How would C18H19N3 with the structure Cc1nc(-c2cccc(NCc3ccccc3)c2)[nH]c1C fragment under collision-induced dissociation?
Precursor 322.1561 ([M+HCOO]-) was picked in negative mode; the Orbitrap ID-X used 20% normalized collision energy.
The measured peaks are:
44.9977 100
276.1505 81
